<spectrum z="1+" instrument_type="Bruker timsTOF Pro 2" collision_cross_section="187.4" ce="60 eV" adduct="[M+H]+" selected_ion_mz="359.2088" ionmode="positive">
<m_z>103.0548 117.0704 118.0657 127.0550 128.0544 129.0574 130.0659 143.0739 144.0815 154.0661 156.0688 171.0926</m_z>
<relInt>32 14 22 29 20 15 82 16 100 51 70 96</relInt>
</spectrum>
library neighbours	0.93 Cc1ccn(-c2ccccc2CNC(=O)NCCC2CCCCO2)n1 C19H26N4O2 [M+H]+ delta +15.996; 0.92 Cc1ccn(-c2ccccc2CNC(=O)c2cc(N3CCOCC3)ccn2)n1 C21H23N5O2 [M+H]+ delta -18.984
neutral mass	358.2005
formula	C19H26N4O3
fragments	171.0926 C11H11N2+; 156.0688 C10H8N2+; 154.0661 C11H8N+
groups	urea, benzene ring, morpholine, pyrazole
smiles	CCOCC1CN(C(=O)NCc2ccccc2-n2ccc(C)n2)CCO1
